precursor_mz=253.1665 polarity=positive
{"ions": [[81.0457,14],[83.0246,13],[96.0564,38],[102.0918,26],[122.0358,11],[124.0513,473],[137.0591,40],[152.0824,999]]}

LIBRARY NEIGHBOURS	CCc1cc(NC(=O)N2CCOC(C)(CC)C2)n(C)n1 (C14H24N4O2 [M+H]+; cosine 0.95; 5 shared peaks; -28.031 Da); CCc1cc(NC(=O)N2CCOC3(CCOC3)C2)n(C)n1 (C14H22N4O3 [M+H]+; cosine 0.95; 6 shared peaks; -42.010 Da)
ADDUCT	[M+H]+
FORMULA	C12H20N4O2
SMILES	CCc1cc(NC(=O)N2CCC(CO)C2)n(C)n1
INSTRUMENT	Bruker timsTOF Pro 2
COLLISION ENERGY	40 eV
CCS	163.9
